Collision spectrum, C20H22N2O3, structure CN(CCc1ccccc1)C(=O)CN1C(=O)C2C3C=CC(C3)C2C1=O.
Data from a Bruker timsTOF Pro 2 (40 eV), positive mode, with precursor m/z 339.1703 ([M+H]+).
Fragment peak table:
abundant [>30%]	105.071 [C8H9+]
less abundant [5-30%]	273.124 [C15H17N2O3+] 136.113 [C9H14N+] 110.024 [C5H4NO2+]
low abundance [<5%]	176.071 [C10H10NO2+] 103.055 [C8H7+] 79.055 [C6H7+] 77.040 [C6H5+]
